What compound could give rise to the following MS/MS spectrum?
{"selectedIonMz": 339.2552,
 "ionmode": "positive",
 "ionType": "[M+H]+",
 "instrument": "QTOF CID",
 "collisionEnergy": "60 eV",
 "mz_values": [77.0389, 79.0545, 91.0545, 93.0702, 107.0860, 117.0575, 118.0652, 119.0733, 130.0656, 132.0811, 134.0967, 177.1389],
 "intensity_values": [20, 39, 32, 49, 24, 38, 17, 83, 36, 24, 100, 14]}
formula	C21H30N4
smiles	CC(C)c1cccc(CN(C)CC2CCN(C)C2c2cccnc2)n1
